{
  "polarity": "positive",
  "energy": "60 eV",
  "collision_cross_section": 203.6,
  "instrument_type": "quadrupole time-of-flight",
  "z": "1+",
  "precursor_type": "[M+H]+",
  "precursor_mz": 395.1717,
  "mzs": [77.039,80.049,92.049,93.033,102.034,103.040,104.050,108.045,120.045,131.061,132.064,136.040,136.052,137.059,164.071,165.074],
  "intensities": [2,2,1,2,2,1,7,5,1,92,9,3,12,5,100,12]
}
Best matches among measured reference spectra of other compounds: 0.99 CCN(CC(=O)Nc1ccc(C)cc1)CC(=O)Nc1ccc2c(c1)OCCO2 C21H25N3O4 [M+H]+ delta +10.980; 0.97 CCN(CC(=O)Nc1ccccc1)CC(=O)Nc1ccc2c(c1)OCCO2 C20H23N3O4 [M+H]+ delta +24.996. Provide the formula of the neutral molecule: C21H22N4O4. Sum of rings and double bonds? 13. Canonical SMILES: c1(C#N)cccc(NC(=O)CN(CC)CC(=O)Nc2ccc3c(c2)OCCO3)c1. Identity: N-(3-cyanophenyl)-2-({[(2,3-dihydro-1,4-benzodioxin-6-yl)carbamoyl]methyl}(ethyl)amino)acetamide.
